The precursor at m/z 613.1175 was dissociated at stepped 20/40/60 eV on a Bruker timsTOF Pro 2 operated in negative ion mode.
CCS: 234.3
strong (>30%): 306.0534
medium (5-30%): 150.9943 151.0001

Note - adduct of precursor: [2M-H]-. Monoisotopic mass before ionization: 307.0611. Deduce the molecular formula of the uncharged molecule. C15H14ClNO4. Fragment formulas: 306.0534 C15H13ClNO4-; 150.9943 C8H4ClO-. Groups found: carboxylic acid, amide, benzene ring, furan, aryl chloride. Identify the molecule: 2-[(3-chloro-1-benzofuran-2-yl)formamido]-2-cyclopropylpropanoic acid. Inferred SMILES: CC(NC(=O)c1oc2ccccc2c1Cl)(C(=O)O)C1CC1.
